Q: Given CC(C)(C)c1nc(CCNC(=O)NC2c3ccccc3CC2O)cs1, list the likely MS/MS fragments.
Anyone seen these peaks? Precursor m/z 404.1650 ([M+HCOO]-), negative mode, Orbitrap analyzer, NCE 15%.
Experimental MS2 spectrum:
> MZ=44.9980|INT=100
> MZ=61.9883|INT=2
> MZ=340.1509|INT=5 (C19H22N3OS-)
> MZ=358.1614|INT=7 (C19H24N3O2S-)
> MZ=404.1676|INT=5
